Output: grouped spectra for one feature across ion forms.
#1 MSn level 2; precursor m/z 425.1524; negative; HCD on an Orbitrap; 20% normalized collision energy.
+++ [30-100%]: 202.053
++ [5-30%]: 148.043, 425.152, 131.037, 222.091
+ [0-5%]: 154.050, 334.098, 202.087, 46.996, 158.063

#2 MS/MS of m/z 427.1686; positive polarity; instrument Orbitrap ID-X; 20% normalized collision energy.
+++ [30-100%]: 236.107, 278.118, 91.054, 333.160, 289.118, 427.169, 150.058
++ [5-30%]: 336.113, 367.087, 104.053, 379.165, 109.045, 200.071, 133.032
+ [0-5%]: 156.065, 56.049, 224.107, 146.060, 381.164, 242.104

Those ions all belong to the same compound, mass 426.1597 from 425.1524 as [M-H]-, 426.1613 from 427.1686 as [M+H]+.
- Formula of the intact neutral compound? C23H26N2O4S
- Peak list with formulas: from the [M-H]- precursor, 222.091 C15H12NO-; 202.053 C8H12NO3S-; 154.050 C7H8NO3-; 148.043 C5H10NO2S-; 131.037 C8H5NO-
- Annotated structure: CSCCC(NC(=O)CCn1ccc2ccc(OCc3ccccc3)cc21)C(=O)O
